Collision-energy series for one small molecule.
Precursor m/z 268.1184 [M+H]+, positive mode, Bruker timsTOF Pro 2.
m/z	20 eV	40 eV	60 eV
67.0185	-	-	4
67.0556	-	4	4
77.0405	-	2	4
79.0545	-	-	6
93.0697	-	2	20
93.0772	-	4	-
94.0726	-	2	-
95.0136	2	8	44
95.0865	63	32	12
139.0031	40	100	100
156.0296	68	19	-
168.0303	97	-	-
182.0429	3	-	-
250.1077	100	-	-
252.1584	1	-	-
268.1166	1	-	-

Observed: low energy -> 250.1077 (C13H16NO4+) base peak; high energy -> 139.0031 (C6H3O4+) base peak.
Q: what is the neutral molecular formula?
C13H17NO5
Annotation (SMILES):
O=C(O)c1ccc(C(=O)NCC2CCCCC2O)o1
